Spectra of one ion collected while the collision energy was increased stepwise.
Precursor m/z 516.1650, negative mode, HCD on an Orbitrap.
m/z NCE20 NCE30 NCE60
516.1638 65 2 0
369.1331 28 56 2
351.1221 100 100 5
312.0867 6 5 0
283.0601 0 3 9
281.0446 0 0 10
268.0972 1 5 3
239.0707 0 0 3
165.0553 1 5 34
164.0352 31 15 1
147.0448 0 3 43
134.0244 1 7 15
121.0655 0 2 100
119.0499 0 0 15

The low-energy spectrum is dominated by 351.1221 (C21H19O5-), the high-energy spectrum by 121.0655 (C8H9O-).
What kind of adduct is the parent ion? [M-H]-. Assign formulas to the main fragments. 369.1331 C21H21O6-; 351.1221 C21H19O5-; 281.0446 C16H9O5-; 165.0553 C9H9O3-; 164.0352 C8H6NO3-; 147.0448 C9H7O2-; 134.0244 C7H4NO2-; 121.0655 C8H9O-. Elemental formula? C29H27NO8. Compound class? Benzene and substituted derivatives / Benzophenones. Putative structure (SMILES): O=C(O)CCc1cc(C(=O)c2ccc(OC3CCCC3)cc2O)ccc1OCc1ccc2c(=O)[nH]oc2c1.
